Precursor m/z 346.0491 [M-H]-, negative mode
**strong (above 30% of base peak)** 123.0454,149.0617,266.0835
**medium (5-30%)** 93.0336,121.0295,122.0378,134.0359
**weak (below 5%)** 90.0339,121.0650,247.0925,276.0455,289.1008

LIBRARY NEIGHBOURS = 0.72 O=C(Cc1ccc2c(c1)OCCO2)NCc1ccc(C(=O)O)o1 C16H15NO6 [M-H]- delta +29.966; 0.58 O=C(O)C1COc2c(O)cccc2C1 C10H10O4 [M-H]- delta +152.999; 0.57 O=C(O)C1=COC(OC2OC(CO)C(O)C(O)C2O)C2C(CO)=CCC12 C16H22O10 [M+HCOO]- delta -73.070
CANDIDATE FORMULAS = C17H14ClNO5 (+0.9 ppm), C10H16ClF6NOS (+5.3 ppm), C14H5F4N7 (+6.1 ppm), C13H18NO6PS (-8.3 ppm); 105 CHNOPSFCl formulas within 10 ppm
FORMULA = C17H14ClNO5
FRAGMENTS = 266.0835 C16H12NO3-; 149.0617 C9H9O2-; 123.0454 C7H7O2-; 121.0295 C7H5O2-; 93.0336 C6H5O-
RDBE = 11
GROUPS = carboxylic acid; amide; benzene ring; aryl chloride
SMILES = O=C(Cc1ccc2c(c1)OCCO2)Nc1cc(Cl)cc(C(=O)O)c1
INSTRUMENT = Bruker timsTOF Pro 2
COLLISION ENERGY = 40 eV
CCS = 171.8
